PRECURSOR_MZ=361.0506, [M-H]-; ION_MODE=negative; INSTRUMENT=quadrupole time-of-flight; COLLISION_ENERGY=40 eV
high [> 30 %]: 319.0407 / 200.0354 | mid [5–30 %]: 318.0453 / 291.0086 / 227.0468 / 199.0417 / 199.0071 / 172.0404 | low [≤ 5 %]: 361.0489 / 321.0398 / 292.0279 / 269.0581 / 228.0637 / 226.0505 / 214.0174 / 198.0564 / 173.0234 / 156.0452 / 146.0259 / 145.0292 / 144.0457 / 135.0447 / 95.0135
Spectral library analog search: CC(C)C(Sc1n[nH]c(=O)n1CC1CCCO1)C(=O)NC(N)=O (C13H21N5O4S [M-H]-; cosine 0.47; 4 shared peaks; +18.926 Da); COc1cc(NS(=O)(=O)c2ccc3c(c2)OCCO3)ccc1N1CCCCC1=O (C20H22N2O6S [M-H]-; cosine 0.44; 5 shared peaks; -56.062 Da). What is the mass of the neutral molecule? 362.0573. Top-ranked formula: C16H14N2O6S. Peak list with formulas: 319.0407 C14H11N2O5S-; 318.0453 C15H12NO5S-; 291.0086 C12H7N2O5S-; 199.0071 C8H7O4S-. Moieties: lactam, aniline nitrogen, sulfonamide, benzene ring. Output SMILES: O=C1COc2ccc(NS(=O)(=O)c3ccc4c(c3)OCCO4)cc2N1. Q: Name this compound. N-(3-oxo-3,4-dihydro-2H-1,4-benzoxazin-6-yl)-2,3-dihydro-1,4-benzodioxine-6-sulfonamide.
